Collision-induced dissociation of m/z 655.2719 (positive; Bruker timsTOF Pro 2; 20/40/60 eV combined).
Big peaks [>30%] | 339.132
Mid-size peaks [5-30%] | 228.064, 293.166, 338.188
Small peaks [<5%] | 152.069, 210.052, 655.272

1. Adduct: [2M+Na]+
2. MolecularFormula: C17H20N2O4
3. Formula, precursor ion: C34H40N4NaO8+
4. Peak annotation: 339.132 C17H20N2NaO4+; 228.064 C11H11NNaO3+
5. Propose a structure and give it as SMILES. O=C(O)CC1CCCN1C(=O)CN1C(=O)CCc2ccccc21
